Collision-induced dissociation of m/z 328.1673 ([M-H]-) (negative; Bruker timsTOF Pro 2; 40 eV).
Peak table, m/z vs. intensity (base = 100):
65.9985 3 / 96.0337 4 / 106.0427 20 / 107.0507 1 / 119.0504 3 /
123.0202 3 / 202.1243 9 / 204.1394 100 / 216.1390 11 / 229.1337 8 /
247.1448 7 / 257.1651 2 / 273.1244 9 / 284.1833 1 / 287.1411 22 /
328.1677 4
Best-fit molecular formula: C18H23N3O3. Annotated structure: c1cc(CCC2CCN(C(=O)Nc3cc(C)no3)CC2)ccc1O.
